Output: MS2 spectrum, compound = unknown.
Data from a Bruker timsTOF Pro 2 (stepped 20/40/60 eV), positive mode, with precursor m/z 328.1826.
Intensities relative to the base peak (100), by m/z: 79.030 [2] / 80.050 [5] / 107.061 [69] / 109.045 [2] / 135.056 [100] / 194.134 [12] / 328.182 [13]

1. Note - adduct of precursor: [M+H]+
2. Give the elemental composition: C19H22FN3O
3. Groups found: amide; benzene ring; pyrimidine; aryl fluoride
4. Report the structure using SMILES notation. O=C(CCc1ccncn1)N1CCCC(c2ccc(F)cc2)CC1
